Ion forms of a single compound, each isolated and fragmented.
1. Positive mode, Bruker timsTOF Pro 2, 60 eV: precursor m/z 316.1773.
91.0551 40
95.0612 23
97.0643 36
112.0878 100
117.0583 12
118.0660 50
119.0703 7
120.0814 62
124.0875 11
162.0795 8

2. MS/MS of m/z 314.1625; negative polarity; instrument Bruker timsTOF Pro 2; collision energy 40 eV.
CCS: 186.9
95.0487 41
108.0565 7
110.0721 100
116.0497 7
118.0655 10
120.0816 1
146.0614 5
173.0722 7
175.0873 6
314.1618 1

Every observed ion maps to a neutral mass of 315.1700 from 316.1773 as [M+H]+; 315.1698 from 314.1625 as [M-H]-.
Identify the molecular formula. C16H21N5O2. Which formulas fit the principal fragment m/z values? from the [M+H]+ precursor, 120.0814 C8H10N+, 118.0660 C8H8N+, 112.0878 C5H10N3+, 95.0612 C5H7N2+, 91.0551 C7H7+. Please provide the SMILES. CNC(=O)c1cccc(NCC(=O)Nc2cc(C)nn2C)c1C.
